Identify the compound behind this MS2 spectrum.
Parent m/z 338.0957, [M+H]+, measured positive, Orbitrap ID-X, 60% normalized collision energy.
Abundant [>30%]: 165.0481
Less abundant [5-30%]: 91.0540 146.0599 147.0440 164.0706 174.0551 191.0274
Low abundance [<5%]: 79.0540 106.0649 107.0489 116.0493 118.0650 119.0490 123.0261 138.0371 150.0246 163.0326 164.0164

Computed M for [M+H]+: 338.0957 - 1.0073 = 337.0884
Candidate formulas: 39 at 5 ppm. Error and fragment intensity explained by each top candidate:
C18H15N3O2S -0.2 ppm, 100%
C10H11N9O5 +0.3 ppm, 96%
C9H17FN7O2PS -0.5 ppm, 100%
C17H17ClFNO3 +1.0 ppm, 95%
C15H16FN3O3S -3.6 ppm, 100%
Coverage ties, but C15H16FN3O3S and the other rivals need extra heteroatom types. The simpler C18H15N3O2S is right (-0.2 ppm; RDBE 13).
Main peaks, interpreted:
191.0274 C9H7N2OS+, loss of C9H9NO
174.0551 C10H8NO2+, loss of C8H8N2S
165.0481 C8H9N2S+, loss of C10H7NO2
146.0599 C9H8NO+, loss of C9H8N2OS
118.0650 C8H8N+, loss of C10H8N2O2S
Portions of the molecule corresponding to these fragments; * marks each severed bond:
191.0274 *C(=O)Nc1nc2ccc(C)cc2s1
174.0551 *C(=O)Cc1noc2ccc(C)cc12
165.0481 *Nc1nc2ccc(C)cc2s1
146.0599 *Cc1noc2ccc(C)cc12
The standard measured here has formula C18H15N3O2S and structure Cc1ccc2nc(NC(=O)Cc3noc4ccc(C)cc34)sc2c1.
